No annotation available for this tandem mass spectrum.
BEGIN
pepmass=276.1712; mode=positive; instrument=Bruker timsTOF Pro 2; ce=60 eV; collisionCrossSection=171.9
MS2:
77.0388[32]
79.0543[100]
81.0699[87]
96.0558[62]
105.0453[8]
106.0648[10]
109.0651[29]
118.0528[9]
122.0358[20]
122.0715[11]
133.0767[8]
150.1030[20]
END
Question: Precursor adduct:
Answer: [M+H]+
Question: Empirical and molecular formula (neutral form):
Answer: C15H21N3O2
Question: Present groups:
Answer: amide, pyrazole
Question: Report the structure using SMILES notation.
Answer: O=C(Nc1cc(C2CCCOC2)[nH]n1)C1C2CCCC21
